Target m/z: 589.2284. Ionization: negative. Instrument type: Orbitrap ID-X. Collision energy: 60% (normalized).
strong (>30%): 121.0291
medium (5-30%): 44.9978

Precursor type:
[M+HCOO]-
What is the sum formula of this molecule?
C29H36O10
Classification:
Lipids and lipid-like molecules > Prenol lipids > Diterpenoids
Structure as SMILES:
CC(=O)OC12COC1CC(O)C1(C)C(=O)C(O)C3=C(C)C(O)CC(O)(C(OC(=O)c4ccccc4)C21)C3(C)C
Structure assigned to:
10-Deacetylbaccatin III
Source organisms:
Taxus baccata, Taxus wallichiana and others
